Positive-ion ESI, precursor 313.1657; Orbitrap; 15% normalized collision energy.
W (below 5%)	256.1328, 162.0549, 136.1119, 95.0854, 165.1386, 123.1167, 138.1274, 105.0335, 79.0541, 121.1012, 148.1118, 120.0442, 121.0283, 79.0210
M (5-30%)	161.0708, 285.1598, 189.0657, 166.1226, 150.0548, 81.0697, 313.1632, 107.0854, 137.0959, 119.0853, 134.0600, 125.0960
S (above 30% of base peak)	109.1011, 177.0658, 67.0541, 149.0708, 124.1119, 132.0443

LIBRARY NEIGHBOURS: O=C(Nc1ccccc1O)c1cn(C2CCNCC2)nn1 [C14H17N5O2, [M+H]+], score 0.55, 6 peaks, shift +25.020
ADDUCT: [M+H]+
FORMULA: C17H20N4O2
FRAGMENTS: 124.1119 C8H14N+, 109.1011 C8H13+, 67.0541 C5H7+
SMILES: O=C(Cn1nnc2ccccc2c1=O)NCCC1=CCCCC1
